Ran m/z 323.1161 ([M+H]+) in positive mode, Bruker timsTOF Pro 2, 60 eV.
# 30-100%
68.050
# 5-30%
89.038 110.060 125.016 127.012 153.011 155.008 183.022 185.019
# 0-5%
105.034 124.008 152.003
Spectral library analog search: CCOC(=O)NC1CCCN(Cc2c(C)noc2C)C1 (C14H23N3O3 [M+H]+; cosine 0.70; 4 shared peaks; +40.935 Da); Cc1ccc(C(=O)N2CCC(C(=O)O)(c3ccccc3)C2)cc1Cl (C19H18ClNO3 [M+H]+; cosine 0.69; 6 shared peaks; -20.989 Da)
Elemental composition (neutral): C16H19ClN2O3
Fragment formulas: 153.011 C8H6ClO+; 125.016 C7H6Cl+; 110.060 C6H8NO+; 89.038 C7H5+; 68.050 C4H6N+
Groups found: ester, methoxy, tertiary amine, benzene ring, aryl chloride
Assigned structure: COC(=O)c1ccc(Cl)c(CN(C)Cc2c(C)noc2C)c1
